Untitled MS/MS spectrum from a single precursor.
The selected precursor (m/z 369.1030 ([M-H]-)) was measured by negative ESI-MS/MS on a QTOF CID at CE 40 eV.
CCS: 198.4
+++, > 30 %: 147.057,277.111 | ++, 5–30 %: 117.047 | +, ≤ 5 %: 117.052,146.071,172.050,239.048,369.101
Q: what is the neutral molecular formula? C18H18N4O3S. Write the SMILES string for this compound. O=C(NCc1nc2ccccc2[nH]1)c1ccc(N2CCCS2(=O)=O)cc1.
